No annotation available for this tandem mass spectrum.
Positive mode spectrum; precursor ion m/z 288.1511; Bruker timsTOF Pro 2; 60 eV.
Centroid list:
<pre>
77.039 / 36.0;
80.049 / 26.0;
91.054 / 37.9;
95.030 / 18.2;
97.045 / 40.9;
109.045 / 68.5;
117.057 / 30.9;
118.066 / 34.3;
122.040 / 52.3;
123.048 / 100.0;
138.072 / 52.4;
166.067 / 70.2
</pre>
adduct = [M+H]+
neutral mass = 287.1434
formula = C16H18FN3O
rdbe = 9
smiles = CC(NC(=O)c1ccc(N(C)C)c(F)c1)c1ccncc1
